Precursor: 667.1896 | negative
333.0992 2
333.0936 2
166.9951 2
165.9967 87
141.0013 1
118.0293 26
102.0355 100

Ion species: [2M-H]-. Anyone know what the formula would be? C16H18N2O4S. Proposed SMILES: N#Cc1ccccc1S(=O)(=O)N1C(C(=O)O)CC2CCCCC21. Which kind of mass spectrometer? Bruker timsTOF Pro 2. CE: 60 eV. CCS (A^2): 238.9.
